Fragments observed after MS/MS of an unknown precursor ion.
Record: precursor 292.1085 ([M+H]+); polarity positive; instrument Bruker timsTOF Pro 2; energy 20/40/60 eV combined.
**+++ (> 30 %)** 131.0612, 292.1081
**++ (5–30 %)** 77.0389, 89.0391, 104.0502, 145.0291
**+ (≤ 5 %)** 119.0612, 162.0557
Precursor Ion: C17H14N3O2+
Fragments: 145.0291 C9H5O2+; 131.0612 C8H7N2+; 89.0391 C7H5+
Diagnostic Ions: 77.0389 = phenyl
Formula: C17H13N3O2
Groups: amide, benzene ring, furan, imidazole
Smiles: O=C(NCc1nc2ccccc2[nH]1)c1cc2ccccc2o1
